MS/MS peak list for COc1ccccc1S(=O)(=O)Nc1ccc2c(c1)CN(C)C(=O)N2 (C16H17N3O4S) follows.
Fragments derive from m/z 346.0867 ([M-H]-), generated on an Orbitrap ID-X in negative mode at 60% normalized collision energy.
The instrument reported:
209.0713 | 999
266.0924 | 684
176.0824 | 559 C9H10N3O-
330.0540 | 396 C15H12N3O4S-
175.0744 | 387 C9H9N3O-
41.9981 | 327 CNO-
148.0640 | 270 C8H8N2O-
147.0560 | 173 C8H7N2O-
